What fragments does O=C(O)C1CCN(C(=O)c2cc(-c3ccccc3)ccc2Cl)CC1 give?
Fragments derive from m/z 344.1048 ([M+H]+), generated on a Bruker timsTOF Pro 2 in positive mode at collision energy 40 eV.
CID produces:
```
152.062 | 44 [C12H8+]
187.031 | 8 [C12H8Cl+]
215.026 | 100 [C13H8ClO+]
```
Ion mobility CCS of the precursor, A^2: 182.2
